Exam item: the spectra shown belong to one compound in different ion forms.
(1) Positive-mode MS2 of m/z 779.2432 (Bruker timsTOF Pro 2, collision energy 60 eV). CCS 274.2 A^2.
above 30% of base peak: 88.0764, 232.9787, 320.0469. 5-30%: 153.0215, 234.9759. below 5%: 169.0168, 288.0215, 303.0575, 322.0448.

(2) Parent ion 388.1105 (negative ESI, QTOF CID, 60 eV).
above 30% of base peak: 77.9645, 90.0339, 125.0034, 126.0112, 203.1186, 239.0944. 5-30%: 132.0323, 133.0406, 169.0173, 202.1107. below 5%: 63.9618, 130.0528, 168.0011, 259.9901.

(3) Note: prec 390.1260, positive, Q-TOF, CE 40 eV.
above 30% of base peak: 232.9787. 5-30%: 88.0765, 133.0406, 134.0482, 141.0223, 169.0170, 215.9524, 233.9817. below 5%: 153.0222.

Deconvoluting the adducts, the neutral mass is 389.1180 from 779.2432 as [2M+H]+; 389.1178 from 388.1105 as [M-H]-; 389.1187 from 390.1260 as [M+H]+.
1. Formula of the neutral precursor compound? C16H24ClN3O4S
2. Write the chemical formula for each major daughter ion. from the [M-H]- precursor, 239.0944 C12H16ClN2O-; 203.1186 C12H15N2O-; 126.0112 C6H5ClN-; 90.0339 C6H4N-; 77.9645 NO2S-
3. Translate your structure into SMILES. CCC(C)(C)NC(=O)c1ccc(NS(=O)(=O)N2CC(OC)C2)cc1Cl
